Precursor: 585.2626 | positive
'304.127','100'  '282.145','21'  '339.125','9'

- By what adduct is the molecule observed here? [2M+Na]+
- Assigned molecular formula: C13H19N3O4
- Write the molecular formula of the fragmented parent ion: C26H38N6NaO8+
- Instrument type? Bruker timsTOF Pro 2
- CE: 20 eV
- Collision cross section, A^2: 225.7
